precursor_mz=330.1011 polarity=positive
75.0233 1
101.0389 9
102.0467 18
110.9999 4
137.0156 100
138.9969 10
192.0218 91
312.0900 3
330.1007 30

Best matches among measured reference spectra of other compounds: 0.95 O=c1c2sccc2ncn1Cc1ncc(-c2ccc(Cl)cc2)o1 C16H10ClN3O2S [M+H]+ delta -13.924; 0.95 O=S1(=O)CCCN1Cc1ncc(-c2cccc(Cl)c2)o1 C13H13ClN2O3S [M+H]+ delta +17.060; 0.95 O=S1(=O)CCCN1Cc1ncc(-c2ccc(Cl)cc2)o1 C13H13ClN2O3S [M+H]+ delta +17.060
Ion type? [M+H]+
Assigned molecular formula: C17H16ClN3O2
Which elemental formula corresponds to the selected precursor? C17H17ClN3O2+
Detected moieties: alcohol; benzene ring; pyrazole; aryl chloride
Name: 1-{[5-(3-chlorophenyl)-1,3-oxazol-2-yl]methyl}-4,5,6,7-tetrahydro-1H-indazol-6-ol
Compound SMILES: OC1CCc2cnn(Cc3ncc(-c4cccc(Cl)c4)o3)c2C1
Instrument: Bruker timsTOF Pro 2
Collision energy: 20/40/60 eV combined
CCS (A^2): 183.5
